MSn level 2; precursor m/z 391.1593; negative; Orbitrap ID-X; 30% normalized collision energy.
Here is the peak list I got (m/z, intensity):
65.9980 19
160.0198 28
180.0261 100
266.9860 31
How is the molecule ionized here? [M-H]-
Calc. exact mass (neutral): 392.1660
What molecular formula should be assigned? C19H22F2N4O3
What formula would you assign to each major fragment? 180.0261 C9H4F2NO-; 65.9980 C3NO-
Proposed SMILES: CC(C)C(=O)N1CCN(C(=O)NCc2cc(-c3ccc(F)cc3F)on2)CC1
